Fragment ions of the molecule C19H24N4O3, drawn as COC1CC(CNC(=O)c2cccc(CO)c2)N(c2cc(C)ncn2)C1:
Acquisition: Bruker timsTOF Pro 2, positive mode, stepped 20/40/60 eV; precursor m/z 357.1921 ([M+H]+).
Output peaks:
strong (>30%): 135.045 357.194
medium (5-30%): 89.039 134.072 174.104 206.130
weak (<5%): 160.088 166.098 192.114 325.167 339.183
